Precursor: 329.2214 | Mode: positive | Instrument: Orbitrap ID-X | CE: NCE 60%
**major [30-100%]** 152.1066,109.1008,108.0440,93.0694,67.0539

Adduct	[M+H]+
Formula	C20H28N2O2
Fragments	152.1066 C9H14NO+, 109.1008 C8H13+, 108.0440 C6H6NO+, 93.0694 C7H9+, 67.0539 C5H7+
Groups	amide; secondary amine; benzene ring; piperidine; pyrrolidine
Smiles	O=C(CC1CC2CCC(C1)N2)Nc1ccc(OC2CCCC2)cc1
